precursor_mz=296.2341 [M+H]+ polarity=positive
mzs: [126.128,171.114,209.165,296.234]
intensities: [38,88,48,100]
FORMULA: C16H29N3O2
SMILES: CC(CN1CCOCC1)NC(=O)N1CCCC1C1CCC1
INSTRUMENT: Bruker timsTOF Pro 2
COLLISION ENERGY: 20 eV
CCS: 172.2
